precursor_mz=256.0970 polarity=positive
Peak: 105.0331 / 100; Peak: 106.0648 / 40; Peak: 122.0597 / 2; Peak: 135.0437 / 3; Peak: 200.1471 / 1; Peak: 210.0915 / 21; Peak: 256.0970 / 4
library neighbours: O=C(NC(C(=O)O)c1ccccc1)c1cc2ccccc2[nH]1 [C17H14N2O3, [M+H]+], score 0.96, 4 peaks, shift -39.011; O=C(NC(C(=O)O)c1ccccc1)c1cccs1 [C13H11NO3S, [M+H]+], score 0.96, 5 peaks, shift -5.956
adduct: [M+H]+
formula: C15H13NO3
fragments: 210.0915 C14H12NO+, 135.0437 C8H7O2+, 106.0648 C7H8N+, 105.0331 C7H5O+
class: Benzoic acids and derivatives
smiles: O=C(NC(C(=O)O)c1ccccc1)c1ccccc1
instrument: Orbitrap ID-X
collision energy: NCE 15
